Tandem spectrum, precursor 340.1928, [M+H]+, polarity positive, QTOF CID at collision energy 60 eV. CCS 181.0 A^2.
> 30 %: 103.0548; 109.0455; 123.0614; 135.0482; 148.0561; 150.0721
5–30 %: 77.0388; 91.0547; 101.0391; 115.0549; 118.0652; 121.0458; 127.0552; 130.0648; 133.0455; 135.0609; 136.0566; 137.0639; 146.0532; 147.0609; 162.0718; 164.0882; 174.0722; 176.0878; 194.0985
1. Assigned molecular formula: C18H26FNO4
2. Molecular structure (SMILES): OC(COC1CCOCC1)CN1CCOC(c2ccc(F)cc2)C1
